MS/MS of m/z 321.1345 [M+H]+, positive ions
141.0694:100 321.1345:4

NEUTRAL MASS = 320.1273
FORMULA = C18H16N4O2
SMILES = O=c1c2cnn(CCO)c2ncn1Cc1cccc2ccccc12
INSTRUMENT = Orbitrap ID-X
COLLISION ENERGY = NCE 30
